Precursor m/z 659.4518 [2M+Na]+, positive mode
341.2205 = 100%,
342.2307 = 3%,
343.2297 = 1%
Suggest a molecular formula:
C19H30N2O2
Instrument:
Bruker timsTOF Pro 2
Which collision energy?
stepped 20/40/60 eV
CCS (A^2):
260.6
